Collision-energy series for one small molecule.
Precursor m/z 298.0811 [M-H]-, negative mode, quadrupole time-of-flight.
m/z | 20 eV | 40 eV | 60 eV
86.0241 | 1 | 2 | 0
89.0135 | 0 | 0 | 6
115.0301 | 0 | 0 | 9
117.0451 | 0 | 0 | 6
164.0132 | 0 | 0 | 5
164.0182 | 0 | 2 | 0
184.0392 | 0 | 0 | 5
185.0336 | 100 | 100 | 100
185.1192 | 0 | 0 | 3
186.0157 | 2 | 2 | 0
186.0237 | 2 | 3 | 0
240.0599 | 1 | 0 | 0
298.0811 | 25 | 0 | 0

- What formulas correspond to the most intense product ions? 185.0336 C8H4F3N2-
- What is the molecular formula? C13H12F3N3O2
- What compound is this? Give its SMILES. N#Cc1ccc(N2CCOC(C(N)=O)C2)cc1C(F)(F)F
- Which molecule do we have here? 4-[4-cyano-3-(trifluoromethyl)phenyl]morpholine-2-carboxamide
